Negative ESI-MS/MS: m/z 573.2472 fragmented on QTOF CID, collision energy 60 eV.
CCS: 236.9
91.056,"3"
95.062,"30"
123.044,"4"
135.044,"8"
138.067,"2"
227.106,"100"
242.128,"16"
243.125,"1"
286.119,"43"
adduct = [2M-H]-
formula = C15H17N3O3
smiles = Cc1cc(C(=O)NCCc2ccc(C(=O)O)cc2)n(C)n1
